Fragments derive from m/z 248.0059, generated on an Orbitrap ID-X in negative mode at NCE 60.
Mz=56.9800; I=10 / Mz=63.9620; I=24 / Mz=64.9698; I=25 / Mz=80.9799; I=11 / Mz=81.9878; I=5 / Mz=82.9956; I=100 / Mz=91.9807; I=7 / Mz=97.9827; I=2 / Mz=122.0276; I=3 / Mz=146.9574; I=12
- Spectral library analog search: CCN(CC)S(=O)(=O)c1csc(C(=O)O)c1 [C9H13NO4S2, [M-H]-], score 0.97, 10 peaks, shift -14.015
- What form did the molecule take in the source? [M-H]-
- Based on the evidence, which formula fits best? C8H11NO4S2
- Please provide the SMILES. CCN(C)S(=O)(=O)c1csc(C(=O)O)c1
